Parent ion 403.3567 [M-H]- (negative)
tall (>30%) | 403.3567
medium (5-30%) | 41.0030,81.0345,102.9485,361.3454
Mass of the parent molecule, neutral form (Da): 404.3654. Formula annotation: C27H48O2. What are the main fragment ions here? 81.0345 C5H5O-. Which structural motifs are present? phenol; benzene ring; long alkyl chain. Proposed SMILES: CCCCCCCCCCCCCCCCCCCCCc1cc(O)cc(O)c1. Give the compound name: 5-henicosylbenzene-1,3-diol. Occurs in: Secale cereale, Triticum aestivum, Hordeum vulgare and 3 more. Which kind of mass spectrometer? Orbitrap ID-X. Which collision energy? merged NCE 20/60.
